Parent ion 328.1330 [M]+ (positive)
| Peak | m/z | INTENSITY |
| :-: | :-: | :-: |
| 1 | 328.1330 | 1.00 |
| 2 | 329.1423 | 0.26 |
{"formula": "C19H21ClN2O", "instrument": "Orbitrap ID-X", "collision_energy": "20% (normalized)"}
